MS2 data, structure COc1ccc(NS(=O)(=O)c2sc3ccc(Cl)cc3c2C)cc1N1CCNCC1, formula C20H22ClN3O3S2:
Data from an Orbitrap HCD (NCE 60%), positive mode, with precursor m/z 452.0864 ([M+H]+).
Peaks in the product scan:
Major (>30%): 149.0710 [C8H9N2O+], 192.1134 [C10H14N3O+]
Moderate (5-30%): 56.0494 [C3H6N+], 58.0650 [C3H8N+], 135.0553 [C7H7N2O+], 136.0757 [C8H10NO+], 137.0709 [C7H9N2O+], 148.0632, 150.0788, 163.0867 [C9H11N2O+], 164.0947, 165.1024 [C9H13N2O+]
Minor (<5%): 71.0602 [C3H7N2+], 85.0758 [C4H9N2+], 108.0443, 122.0600 [C7H8NO+], 147.0918 [C9H11N2+], 151.0867 [C8H11N2O+], 175.0869 [C10H11N2O+], 207.1371
